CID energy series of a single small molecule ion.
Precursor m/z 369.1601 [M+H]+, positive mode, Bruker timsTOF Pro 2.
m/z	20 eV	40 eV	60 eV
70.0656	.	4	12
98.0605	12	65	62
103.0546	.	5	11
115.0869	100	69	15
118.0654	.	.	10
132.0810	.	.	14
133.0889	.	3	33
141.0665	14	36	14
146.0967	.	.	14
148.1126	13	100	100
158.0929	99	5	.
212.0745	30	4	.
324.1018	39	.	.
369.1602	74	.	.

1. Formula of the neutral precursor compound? C16H24N4O4S
2. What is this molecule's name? 1-{1-[4-(dimethylsulfamoyl)phenyl]ethyl}-3-{[(2S)-5-oxopyrrolidin-2-yl]methyl}urea
3. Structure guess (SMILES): CC(NC(=O)NCC1CCC(=O)N1)c1ccc(S(=O)(=O)N(C)C)cc1
